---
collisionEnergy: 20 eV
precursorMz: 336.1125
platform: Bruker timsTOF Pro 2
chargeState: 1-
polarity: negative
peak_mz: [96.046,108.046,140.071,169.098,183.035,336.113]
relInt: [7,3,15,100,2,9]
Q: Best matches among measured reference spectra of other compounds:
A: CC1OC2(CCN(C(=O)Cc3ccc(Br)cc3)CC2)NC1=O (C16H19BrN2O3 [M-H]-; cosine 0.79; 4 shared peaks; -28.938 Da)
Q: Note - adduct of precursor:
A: [M-H]-
Q: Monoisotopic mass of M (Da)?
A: 337.1193
Q: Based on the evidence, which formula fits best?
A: C16H20ClN3O3
Q: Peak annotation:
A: 169.098 C8H13N2O2-; 140.071 C7H10NO2-; 96.046 C5H6NO-
Q: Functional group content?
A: lactam; urea; benzene ring; piperidine; aryl chloride
Q: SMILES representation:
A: CC1OC2(CCN(C(=O)NCc3ccccc3Cl)CC2)NC1=O
